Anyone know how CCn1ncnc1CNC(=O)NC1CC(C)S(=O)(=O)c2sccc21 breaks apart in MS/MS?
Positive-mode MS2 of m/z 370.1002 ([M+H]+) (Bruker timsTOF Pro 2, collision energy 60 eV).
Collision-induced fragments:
70.0414	10.6 C2H4N3+
82.0412	39.6 C3H4N3+
91.0553	12.7
98.0723	31.5 C4H8N3+
110.0720	100.0 C5H8N3+
135.0272	50.7 C8H7S+
136.0347	21.5 C8H8S+
139.9754	10.7 C6H4S2+
Collision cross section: 178.1
